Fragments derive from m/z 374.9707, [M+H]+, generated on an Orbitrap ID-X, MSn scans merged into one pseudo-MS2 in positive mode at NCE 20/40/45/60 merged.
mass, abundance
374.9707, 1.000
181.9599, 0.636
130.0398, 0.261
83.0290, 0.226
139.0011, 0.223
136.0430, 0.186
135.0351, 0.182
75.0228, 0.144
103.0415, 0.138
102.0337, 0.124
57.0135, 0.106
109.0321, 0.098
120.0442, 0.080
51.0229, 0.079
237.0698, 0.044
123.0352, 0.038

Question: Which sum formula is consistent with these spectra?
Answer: C15H8BrFN4S
Question: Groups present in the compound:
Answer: benzene ring; aryl fluoride; aryl bromide
Question: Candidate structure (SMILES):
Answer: Fc1ccccc1-c1nn2c(-c3ccccc3Br)nnc2s1
